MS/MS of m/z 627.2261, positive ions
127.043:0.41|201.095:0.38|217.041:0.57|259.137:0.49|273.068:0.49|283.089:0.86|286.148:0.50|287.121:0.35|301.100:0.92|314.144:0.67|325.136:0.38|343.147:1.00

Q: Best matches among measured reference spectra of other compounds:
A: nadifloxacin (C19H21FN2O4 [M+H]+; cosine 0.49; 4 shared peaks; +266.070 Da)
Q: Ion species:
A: [M+H]+
Q: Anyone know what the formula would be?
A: C31H32F2N4O8
Q: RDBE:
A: 17
Q: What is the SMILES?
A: CC(=O)NCC1CN(c2ccc(OCC3(O)CCN(c4cc5c(cc4F)c(=O)c(C(=O)O)cn5C4CC4)CC3)c(F)c2)C(=O)O1
Q: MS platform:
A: Orbitrap ID-X
Q: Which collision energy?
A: 60% (normalized)
